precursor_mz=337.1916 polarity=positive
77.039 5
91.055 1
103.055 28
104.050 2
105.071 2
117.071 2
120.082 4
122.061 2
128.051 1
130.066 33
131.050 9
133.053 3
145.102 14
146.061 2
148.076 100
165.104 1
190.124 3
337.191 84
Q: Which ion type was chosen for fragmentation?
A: [M+H]+
Q: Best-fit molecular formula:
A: C21H24N2O2
Q: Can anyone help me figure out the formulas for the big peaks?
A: 148.076 C9H10NO+; 130.066 C9H8N+; 103.055 C8H7+
Q: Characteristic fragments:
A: 77.039 = phenyl
Q: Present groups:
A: amide, benzene ring, pyridine
Q: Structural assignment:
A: O=C(Cc1ccc2c(c1)CCCC2)NC1CCCc2[nH]c(=O)ccc21
Q: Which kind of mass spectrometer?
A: Bruker timsTOF Pro 2
Q: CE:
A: 20/40/60 eV combined
Q: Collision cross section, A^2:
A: 188.8
